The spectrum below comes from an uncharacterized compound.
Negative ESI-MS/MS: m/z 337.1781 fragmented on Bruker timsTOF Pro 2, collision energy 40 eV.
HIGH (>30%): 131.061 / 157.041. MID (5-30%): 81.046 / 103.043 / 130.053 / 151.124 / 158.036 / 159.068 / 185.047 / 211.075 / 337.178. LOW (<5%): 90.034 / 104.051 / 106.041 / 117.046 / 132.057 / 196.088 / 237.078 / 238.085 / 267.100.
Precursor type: [M-H]-. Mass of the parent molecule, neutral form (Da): 338.1855. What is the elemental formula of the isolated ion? C18H21N6O-. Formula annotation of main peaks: 185.047 C9H5N4O-; 159.068 C8H7N4-; 151.124 C9H15N2-; 131.061 C8H7N2-; 81.046 C4H5N2-. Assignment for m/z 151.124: C9H15N2-. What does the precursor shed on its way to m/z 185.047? C9H16N2. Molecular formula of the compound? C18H22N6O. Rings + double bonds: 11. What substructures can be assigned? amide; benzene ring; pyrazole. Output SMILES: CCC(CC)n1ncc(C(=O)Nc2cccc(-c3cn[nH]n3)c2)c1C.
